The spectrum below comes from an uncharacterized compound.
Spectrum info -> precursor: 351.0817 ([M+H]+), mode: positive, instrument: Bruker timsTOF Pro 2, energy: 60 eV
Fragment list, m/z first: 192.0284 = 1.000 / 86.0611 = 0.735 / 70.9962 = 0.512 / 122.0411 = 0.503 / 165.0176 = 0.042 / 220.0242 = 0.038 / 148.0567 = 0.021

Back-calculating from [M+H]+, 351.0817 - 1.0073 yields a neutral mass of 350.0744 Da.
formula_candidates=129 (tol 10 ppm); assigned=C16H15FN2O4S; error=+2.2 ppm; rdbe=10
What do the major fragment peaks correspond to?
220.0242 C11H7FNOS+, loss of C5H9NO3
192.0284 C10H7FNS+, loss of C6H9NO4
86.0611 C4H8NO+, loss of C12H8FNO3S
Portions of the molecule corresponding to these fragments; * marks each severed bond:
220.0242 *C(=O)Cc1csc(-c2cccc(F)c2)n1
192.0284 *Cc1csc(-c2cccc(F)c2)n1
86.0611 *C1COCCN1*
Everything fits O=C(O)C1COCCN1C(=O)Cc1csc(-c2cccc(F)c2)n1, a C16H15FN2O4S molecule.
